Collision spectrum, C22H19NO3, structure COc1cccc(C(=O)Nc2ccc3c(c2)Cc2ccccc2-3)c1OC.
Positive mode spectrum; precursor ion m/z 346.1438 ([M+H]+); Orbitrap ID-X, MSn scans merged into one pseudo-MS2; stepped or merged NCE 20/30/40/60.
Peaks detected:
x=51.0229 y=8
x=65.0385 y=13
x=66.0463 y=7
x=77.0385 y=20 (C6H5+)
x=92.0256 y=15 (C6H4O+)
x=95.0490 y=12 (C6H7O+)
x=107.0127 y=6
x=121.0284 y=26 (C7H5O2+)
x=122.0362 y=46 (C7H6O2+)
x=150.0312 y=10 (C8H6O3+)
x=165.0547 y=100 (C9H9O3+)
x=346.1426 y=25 (C22H20NO3+)
